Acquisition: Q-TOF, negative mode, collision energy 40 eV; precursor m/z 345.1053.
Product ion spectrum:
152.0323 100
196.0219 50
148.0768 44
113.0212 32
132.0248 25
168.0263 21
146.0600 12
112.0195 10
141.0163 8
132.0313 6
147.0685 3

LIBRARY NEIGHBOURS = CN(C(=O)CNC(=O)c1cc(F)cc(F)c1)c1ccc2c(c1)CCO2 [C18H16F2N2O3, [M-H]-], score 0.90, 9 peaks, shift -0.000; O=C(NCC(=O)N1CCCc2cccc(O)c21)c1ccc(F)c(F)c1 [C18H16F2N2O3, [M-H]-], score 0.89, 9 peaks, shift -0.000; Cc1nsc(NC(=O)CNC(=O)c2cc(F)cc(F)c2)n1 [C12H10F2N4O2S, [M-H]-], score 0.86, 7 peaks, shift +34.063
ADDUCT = [M-H]-
FORMULA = C18H16F2N2O3
PRECURSOR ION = C18H15F2N2O3-
FRAGMENTS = 196.0219 C9H4F2NO2-, 152.0323 C8H4F2N-, 148.0768 C9H10NO-
SMILES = C(=O)(NCC(=O)N(C)c1ccc2c(c1)CCO2)c1ccc(F)c(F)c1
